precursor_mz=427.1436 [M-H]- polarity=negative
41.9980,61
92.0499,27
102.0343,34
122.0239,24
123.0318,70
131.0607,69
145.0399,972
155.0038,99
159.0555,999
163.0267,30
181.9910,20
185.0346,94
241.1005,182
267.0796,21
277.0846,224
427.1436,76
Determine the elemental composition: C21H24N4O4S. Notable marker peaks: 41.9980 = cyanate. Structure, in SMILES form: CCCCN(C)S(=O)(=O)c1ccc(NC(=O)Cn2cnc3ccccc3c2=O)cc1. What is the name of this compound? N-{4-[butyl(methyl)sulfamoyl]phenyl}-2-(4-oxoquinazolin-3(4H)-yl)acetamide. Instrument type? Orbitrap ID-X. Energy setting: NCE 45%.
